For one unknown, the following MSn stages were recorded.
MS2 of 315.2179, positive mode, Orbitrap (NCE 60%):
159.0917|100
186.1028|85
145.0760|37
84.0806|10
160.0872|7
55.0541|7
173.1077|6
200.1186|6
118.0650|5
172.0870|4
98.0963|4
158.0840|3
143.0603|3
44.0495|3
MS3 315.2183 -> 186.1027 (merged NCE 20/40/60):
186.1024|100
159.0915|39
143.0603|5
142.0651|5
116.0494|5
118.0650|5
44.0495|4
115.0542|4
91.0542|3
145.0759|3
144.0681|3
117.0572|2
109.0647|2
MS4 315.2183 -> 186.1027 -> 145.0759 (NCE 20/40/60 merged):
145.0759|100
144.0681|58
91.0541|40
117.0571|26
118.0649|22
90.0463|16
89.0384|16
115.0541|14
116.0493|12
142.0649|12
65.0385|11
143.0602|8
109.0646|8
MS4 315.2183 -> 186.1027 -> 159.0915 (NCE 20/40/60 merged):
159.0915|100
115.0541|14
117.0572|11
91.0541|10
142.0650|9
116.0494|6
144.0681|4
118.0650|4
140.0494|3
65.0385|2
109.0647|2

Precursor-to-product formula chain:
C18H27N4O+ -(C7H15NO)-> C11H12N3+ -(C2H3N)-> C9H9N2+
C18H27N4O+ -(C7H15NO)-> C11H12N3+ -(CHN)-> C10H11N2+
Name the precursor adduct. [M+H]+
Formula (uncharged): C18H26N4O
Enter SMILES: Cc1ccc2ncnc(N3CCN(CC(C)(C)O)CC3C)c2c1
